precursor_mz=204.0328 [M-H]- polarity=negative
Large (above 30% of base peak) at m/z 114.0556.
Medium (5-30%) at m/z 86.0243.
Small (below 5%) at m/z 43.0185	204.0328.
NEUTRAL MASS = 205.0409
CANDIDATE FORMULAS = C8H4FN5O (+0.4 ppm), C8H12FNS2 (+2.7 ppm), C10H8ClN3 (-2.9 ppm), C7H11NO4S (-3.9 ppm)
FORMULA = C7H11NO4S
FRAGMENTS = 114.0556 C5H8NO2-, 86.0243 C3H4NO2-
CLASS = Amino acids, peptides, and analogues
SMILES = CCOC(=O)N1CSCC1C(=O)O
NAME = Telmesteine
INSTRUMENT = Orbitrap ID-X
COLLISION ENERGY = NCE 20
